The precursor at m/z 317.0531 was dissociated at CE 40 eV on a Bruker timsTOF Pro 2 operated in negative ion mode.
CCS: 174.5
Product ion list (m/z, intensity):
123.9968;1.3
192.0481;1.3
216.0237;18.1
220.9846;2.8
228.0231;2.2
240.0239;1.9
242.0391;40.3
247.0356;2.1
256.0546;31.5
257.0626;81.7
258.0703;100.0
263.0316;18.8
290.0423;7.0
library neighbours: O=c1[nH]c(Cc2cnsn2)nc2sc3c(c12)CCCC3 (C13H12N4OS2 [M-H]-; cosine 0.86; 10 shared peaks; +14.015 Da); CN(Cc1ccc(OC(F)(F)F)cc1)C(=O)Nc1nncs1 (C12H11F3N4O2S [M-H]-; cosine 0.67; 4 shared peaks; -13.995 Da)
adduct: [M-H]-
formula: C14H14N4OS2
fragments: 290.0423 C13H12N3OS2-
neutral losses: CHN (hydrogen cyanide) to 290.0423
groups: thiophene, pyrimidine
smiles: CC1CCc2c(sc3nc(Cc4cnsn4)[nH]c(=O)c23)C1
